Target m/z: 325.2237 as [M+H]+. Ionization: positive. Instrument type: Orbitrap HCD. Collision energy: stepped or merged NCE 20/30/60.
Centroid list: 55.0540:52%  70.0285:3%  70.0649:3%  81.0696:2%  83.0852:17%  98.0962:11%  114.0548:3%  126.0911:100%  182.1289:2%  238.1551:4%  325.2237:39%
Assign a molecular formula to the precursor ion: C16H29N4O3+. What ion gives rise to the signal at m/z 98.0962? C6H12N+. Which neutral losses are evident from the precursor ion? C4H9NO (morpholine) to 238.1551. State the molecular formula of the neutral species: C16H28N4O3. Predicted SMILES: O=C(N1CCCCCC1)N1CCN(C(=O)N2CCOCC2)CC1.
